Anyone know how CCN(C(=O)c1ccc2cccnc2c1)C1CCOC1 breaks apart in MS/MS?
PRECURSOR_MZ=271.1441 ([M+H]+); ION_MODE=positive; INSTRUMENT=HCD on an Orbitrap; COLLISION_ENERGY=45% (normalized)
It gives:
<pre>
[128.049] 13 = C9H6N+
[129.057] 2 = C9H7N+
[130.065] 5 = C9H8N+
[146.060] 12
[156.044] 100 = C10H6NO+
[158.060] 2 = C10H8NO+
[201.102] 7 = C12H13N2O+
[271.145] 3 = C16H19N2O2+
</pre>
